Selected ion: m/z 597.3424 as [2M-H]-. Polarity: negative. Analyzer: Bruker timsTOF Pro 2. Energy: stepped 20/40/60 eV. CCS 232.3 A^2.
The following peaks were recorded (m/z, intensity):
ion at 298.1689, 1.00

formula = C16H21N5O
fragments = 298.1689 C16H20N5O-
